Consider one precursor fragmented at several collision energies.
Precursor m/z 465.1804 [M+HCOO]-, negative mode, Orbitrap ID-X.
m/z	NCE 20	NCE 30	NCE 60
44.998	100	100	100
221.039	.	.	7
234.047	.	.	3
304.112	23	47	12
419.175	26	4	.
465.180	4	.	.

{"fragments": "419.175 C20H27N4O4S-, 304.112 C15H18N3O2S-", "formula": "C20H28N4O4S", "smiles": "COCCCNC(=O)NC1CCN(C2=NS(=O)(=O)C(c3ccccc3)=C2C)CC1", "name": "1-(3-METHOXYPROPYL)-3-[1-(4-METHYL-1,1-DIOXIDO-5-PHENYL-3-ISOTHIAZOLYL)-4-PIPERIDINYL]UREA"}
